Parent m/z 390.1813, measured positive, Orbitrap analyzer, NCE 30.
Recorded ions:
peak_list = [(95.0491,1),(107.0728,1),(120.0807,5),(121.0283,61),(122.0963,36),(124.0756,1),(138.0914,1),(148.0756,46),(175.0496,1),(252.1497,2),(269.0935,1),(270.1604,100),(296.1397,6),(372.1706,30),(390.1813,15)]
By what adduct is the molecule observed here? [M+H]+
What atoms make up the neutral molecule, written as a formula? C23H23N3O3
What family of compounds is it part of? Benzene and substituted derivatives / Anilides
SMILES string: Cc1ccc(NC(=O)c2cccc(N(C)C)c2)cc1NC(=O)c1ccc(O)cc1
